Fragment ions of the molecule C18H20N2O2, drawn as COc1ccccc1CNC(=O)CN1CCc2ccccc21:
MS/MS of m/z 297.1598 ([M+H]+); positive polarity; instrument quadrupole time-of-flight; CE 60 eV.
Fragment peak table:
65.039, 8; 77.039, 14; 79.054, 9; 89.038, 4; 90.046, 4; 91.054, 98; 93.070, 2; 103.055, 8; 105.070, 20; 115.055, 29; 117.058, 90; 121.064, 3; 130.066, 19; 131.073, 14; 132.081, 100
